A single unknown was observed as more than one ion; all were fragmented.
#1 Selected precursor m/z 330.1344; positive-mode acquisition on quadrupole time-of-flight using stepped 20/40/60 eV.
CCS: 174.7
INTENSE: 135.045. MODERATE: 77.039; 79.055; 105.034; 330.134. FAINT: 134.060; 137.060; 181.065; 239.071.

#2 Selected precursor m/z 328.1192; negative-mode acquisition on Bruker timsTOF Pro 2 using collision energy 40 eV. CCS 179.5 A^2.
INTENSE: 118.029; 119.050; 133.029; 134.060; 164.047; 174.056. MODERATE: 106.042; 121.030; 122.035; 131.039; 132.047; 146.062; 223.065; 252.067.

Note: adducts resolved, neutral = 329.1271 from 330.1344 as [M+H]+, 329.1265 from 328.1192 as [M-H]-.
1. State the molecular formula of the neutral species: C18H19NO5
2. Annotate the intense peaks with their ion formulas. from the [M-H]- precursor, 164.047 C9H8O3-; 134.060 C8H8NO-; 133.029 C8H5O2-; 119.050 C8H7O-; 118.029 C7H4NO-
3. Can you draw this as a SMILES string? COC(=O)C(c1cccc(O)c1)N(C)Cc1cccc2c1OCO2
